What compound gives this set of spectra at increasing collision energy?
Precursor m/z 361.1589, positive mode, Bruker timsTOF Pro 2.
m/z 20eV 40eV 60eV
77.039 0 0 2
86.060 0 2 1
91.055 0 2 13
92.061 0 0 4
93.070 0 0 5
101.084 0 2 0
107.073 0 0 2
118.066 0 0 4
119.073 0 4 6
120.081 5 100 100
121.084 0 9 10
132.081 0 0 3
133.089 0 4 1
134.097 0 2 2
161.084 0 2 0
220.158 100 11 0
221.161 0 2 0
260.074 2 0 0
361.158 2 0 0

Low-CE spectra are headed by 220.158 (C13H20N2O+); high-CE spectra are headed by 120.081 (C8H10N+).
Adduct	[M+H]+
Fragments	220.158 C13H20N2O+, 120.081 C8H10N+, 91.055 C7H7+
Formula	C19H24N2O3S
Smiles	CCCNC(=O)CCN(c1ccc(C)cc1)S(=O)(=O)c1ccccc1
Name	3-[N-(4-methylphenyl)benzenesulfonamido]-N-propylpropanamide
